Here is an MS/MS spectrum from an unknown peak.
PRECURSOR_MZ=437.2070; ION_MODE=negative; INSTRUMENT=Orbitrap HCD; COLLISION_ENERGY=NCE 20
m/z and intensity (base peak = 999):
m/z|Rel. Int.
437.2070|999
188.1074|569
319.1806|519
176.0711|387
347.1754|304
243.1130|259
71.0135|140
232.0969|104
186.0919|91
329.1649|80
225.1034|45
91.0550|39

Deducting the [M-H]- adduct from the precursor gives 437.2070 + 1.0073 = 438.2143 Da.
Accurate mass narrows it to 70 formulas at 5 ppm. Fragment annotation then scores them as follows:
C19H31N6O4P -0.4 ppm, 100%
C20H31ClN6O3 -0.8 ppm, 100%
C18H27FN8O4 +0.8 ppm, 100%
C25H30N2O5 -2.7 ppm, 100%
Parsimony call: C25H30N2O5 (-2.7 ppm, RDBE 12) beats C19H31N6O4P, which covers the fragments equally but needs more heteroatom kinds.
Reading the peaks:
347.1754 C22H23N2O2-, loss of C3H6O3
319.1806 C21H23N2O-, loss of C4H6O4
243.1130 C14H15N2O2-, loss of C11H14O3
188.1074 C12H14NO-, loss of C13H15NO4
176.0711 C10H10NO2-, loss of C15H19NO3
Result: quinapril | C25H30N2O5 | CCOC(=O)C(CCc1ccccc1)NC(C)C(=O)N1Cc2ccccc2CC1C(=O)O
